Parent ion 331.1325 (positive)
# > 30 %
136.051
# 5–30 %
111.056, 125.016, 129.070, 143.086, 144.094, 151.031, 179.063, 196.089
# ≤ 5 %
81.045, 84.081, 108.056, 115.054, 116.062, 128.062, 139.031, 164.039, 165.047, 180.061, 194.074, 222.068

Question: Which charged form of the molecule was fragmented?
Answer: [M+H]+
Question: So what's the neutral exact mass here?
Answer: 330.1247
Question: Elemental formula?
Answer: C17H19ClN4O
Question: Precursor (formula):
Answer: C17H20ClN4O+
Question: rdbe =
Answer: 10
Question: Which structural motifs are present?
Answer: urea; benzene ring; piperidine; aryl chloride
Question: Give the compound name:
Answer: 4-(3-chlorophenyl)-N-(3-methylpyridazin-4-yl)piperidine-1-carboxamide
Question: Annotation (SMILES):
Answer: n1nccc(NC(=O)N2CCC(c3cccc(Cl)c3)CC2)c1C
Question: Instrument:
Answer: Bruker timsTOF Pro 2
Question: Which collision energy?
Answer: 40 eV
Question: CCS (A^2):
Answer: 186.3
